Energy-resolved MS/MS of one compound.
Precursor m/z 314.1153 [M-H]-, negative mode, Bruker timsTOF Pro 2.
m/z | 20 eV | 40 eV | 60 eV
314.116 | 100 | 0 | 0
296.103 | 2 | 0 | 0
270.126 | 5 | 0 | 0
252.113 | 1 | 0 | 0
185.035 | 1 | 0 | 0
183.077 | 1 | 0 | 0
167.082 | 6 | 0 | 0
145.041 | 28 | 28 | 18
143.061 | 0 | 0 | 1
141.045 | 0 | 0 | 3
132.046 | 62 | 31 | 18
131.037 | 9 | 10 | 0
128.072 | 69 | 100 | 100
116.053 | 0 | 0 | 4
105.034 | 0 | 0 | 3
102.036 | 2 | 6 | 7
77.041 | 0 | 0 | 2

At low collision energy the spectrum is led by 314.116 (C16H16N3O4-); at high energy, 128.072 (C6H10NO2-) takes over.
Major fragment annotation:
145.041 C8H5N2O-, 132.046 C8H6NO-, 128.072 C6H10NO2-
State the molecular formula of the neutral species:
C16H17N3O4
Annotation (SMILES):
C(C(=O)N1CCCCC1C(=O)O)n1ncc2ccccc2c1=O
